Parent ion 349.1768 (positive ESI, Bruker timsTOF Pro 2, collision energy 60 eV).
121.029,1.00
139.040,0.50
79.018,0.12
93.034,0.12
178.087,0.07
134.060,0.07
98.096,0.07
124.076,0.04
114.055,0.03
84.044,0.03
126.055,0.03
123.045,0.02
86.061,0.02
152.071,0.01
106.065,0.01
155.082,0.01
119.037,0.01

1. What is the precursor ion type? [M+H]+
2. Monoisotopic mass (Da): 348.1685
3. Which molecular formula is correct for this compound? C18H24N2O5
4. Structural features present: carboxylic acid; amide; lactam; furan
5. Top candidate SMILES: Cc1oc(CN(C)C(=O)C2CC(=O)N(C3CCCC3)C2)cc1C(=O)O
6. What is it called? 5-{[1-(1-cyclopentyl-5-oxopyrrolidin-3-yl)-N-methylformamido]methyl}-2-methylfuran-3-carboxylic acid
